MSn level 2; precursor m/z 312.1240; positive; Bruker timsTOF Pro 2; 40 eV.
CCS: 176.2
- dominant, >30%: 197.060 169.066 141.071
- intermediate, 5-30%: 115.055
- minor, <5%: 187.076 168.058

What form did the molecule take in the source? [M+H]+. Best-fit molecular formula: C18H17NO4. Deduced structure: O=C(O)C1CCN(C(=O)c2cccc(Oc3ccccc3)c2)C1.
